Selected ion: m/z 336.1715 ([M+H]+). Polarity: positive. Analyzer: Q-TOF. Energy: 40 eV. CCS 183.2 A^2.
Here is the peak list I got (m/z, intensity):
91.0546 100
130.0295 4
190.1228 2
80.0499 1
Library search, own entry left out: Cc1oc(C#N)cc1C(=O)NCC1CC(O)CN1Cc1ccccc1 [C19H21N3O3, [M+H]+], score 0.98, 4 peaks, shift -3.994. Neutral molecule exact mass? 335.1634. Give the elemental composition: C20H21N3O2. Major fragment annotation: 130.0295 C8H4NO+, 91.0546 C7H7+. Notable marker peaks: 91.0546 = benzyl/tropylium. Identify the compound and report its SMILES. N#Cc1ccc(C(=O)NCC2CC(O)CN2Cc2ccccc2)cc1.
